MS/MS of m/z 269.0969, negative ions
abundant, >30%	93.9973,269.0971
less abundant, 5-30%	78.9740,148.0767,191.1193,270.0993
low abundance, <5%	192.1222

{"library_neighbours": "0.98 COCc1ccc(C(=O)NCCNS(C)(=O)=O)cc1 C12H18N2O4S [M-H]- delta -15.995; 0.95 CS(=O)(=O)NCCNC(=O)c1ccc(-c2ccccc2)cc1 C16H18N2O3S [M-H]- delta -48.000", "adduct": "[M-H]-", "formula": "C12H18N2O3S", "fragments": "191.1193 C11H15N2O-; 148.0767 C9H10NO-; 93.9973 CH4NO2S-; 78.9740 HNO2S-", "groups": "amide; sulfonamide; benzene ring", "smiles": "CCc1ccc(C(=O)NCCNS(C)(=O)=O)cc1", "instrument": "Bruker timsTOF Pro 2", "collision_energy": "20 eV", "ccs": "167.8"}
